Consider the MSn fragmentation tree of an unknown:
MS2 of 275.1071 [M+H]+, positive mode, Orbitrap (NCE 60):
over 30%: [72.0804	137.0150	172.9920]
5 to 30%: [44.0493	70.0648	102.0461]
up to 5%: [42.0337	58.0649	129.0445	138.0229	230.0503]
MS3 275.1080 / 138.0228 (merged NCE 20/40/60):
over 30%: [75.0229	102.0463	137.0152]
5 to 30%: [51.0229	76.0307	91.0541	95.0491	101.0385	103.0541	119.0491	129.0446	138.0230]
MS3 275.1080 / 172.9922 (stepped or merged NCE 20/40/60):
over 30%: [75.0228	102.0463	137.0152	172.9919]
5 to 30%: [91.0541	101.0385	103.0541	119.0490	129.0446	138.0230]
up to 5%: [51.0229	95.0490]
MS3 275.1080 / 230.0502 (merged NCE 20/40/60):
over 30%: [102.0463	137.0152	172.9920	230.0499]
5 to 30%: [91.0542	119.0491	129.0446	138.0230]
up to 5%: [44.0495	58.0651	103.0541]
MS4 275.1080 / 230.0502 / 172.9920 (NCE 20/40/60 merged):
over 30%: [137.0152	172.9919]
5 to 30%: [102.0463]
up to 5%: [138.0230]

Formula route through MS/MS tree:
C13H21Cl2N2+, minus C5H14ClN2 gives C8H7Cl+
C13H21Cl2N2+, minus C5H14N2 gives C8H7Cl2+
C13H21Cl2N2+, minus C2H7N gives C11H14Cl2N+, minus C3H7N gives C8H7Cl2+
Question: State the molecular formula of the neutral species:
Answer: C13H20Cl2N2
Question: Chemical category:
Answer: Benzene and substituted derivatives / Phenethylamines
Question: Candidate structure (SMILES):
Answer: CN(C)CCN(C)CCc1ccc(Cl)c(Cl)c1
